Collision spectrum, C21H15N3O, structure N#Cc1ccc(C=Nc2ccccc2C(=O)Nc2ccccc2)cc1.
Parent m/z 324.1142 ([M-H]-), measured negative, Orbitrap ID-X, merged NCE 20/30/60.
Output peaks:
    102.0346 | 0.28 = C7H4N-
    221.0719 | 0.22 = C14H9N2O-
    232.0642 | 1.00 = C15H8N2O-
    324.1148 | 0.07 = C21H14N3O-
